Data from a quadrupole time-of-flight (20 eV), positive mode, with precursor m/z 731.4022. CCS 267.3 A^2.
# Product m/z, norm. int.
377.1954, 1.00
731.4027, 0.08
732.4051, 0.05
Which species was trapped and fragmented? [2M+Na]+. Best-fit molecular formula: C20H26N4O2. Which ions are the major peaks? 377.1954 C20H26N4NaO2+. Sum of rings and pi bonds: 10.
